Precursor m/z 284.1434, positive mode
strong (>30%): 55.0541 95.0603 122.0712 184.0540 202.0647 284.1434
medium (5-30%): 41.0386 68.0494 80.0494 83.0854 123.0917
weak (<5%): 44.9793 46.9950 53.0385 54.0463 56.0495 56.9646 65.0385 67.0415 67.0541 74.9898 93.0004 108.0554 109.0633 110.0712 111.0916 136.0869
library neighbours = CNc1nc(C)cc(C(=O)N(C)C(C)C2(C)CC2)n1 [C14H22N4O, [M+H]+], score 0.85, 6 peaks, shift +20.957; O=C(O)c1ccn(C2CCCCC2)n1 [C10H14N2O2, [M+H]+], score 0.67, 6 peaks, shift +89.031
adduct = [M+H]+
candidate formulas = C21H17N (+0.1 ppm), C13H18F5N (+0.6 ppm), C13H21N3O2S (+2.4 ppm), C18H18FNO (-4.0 ppm); 12 CHNOPSFCl formulas within 5 ppm
formula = C13H21N3O2S
smiles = O=S(=O)(CCn1cc(C2CC2)nn1)C1CCCCC1
instrument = Orbitrap ID-X, MSn scans merged into one pseudo-MS2
collision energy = stepped or merged NCE 20/30/40/60
